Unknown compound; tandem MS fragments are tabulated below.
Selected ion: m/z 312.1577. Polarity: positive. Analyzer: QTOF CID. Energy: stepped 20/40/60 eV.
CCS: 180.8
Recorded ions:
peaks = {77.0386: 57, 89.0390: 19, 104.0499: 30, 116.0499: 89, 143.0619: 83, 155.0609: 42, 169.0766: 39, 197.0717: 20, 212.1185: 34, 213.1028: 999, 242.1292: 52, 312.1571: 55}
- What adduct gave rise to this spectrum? [M+H]+
- Mass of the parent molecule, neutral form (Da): 311.1495
- What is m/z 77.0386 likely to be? C6H5+
- Neutral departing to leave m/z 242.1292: CH2N4
- Which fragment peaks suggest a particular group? 77.0386 = phenyl
- So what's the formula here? C15H17N7O
- Total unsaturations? 11
- Structural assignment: CC(C)c1cc(C(=O)NCc2nnn[nH]2)nn1-c1ccccc1
